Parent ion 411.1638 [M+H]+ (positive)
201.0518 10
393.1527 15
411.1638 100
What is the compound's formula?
C19H21F3N4O3
Annotate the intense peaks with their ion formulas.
393.1527 C19H20F3N4O2+; 201.0518 C10H8F3O+
Which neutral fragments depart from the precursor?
H2O (water) to 393.1527
What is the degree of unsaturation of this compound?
10
Structure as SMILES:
O=C(Nc1ccn(CC(=O)N2CCOCC2)n1)c1ccccc1CCC(F)(F)F
Which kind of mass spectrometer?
Orbitrap ID-X
CE:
20% (normalized)
